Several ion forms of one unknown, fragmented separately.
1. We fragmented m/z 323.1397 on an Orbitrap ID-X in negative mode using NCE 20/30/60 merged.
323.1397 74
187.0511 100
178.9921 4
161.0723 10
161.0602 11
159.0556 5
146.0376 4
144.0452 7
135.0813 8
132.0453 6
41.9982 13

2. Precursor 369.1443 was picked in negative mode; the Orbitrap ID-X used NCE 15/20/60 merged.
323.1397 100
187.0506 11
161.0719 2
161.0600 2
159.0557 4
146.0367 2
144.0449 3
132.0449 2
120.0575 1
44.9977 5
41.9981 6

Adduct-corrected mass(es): 324.1470 from 323.1397 as [M-H]-; 324.1461 from 369.1443 as [M+HCOO]-.
Q: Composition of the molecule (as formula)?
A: C19H20N2O3
Q: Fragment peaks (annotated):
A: from the [M+HCOO]- precursor, 323.1397 C19H19N2O3-, 187.0506 C10H7N2O2-, 159.0557 C9H7N2O-, 144.0449 C9H6NO-, 41.9981 CNO-
Q: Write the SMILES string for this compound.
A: COc1cc(CC(=O)Nc2cccc3c2CCNC3=O)ccc1C
